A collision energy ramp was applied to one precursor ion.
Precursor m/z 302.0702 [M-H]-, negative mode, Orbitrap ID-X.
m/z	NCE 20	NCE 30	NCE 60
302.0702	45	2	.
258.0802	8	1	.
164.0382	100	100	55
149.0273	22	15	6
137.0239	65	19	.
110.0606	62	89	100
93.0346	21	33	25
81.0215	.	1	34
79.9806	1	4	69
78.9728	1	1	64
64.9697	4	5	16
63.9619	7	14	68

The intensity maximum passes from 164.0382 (C5H10NO3S-) at low energy to 110.0606 (C6H8NO-) at high energy.
{"fragments": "164.0382 C5H10NO3S-; 149.0273 C5H9O3S-; 137.0239 C7H5O3-; 110.0606 C6H8NO-; 93.0346 C6H5O-; 79.9806 H2NO2S-; 78.9728 HNO2S-; 64.9697 HO2S-", "formula": "C12H17NO6S", "smiles": "Cc1oc(CNS(=O)(=O)CC2CCCO2)cc1C(=O)O"}
